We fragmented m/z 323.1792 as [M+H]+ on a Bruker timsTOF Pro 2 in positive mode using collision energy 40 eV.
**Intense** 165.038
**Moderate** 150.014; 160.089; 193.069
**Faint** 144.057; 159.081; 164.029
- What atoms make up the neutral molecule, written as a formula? C17H26N2O2S
- Inferred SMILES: C1CCSc2ccc(OC)cc2C1NCC(C)(C)C(=O)NC
